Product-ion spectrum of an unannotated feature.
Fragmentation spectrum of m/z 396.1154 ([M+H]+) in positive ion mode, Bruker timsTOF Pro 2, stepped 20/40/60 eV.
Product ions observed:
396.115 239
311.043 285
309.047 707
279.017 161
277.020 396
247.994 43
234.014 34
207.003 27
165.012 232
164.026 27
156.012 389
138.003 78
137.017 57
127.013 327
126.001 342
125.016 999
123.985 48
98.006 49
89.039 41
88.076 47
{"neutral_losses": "C4H9NO (morpholine) to 309.047", "formula": "C18H22ClN3O3S", "smiles": "COCc1ncsc1C(=O)NCC(c1ccc(Cl)cc1)N1CCOCC1"}
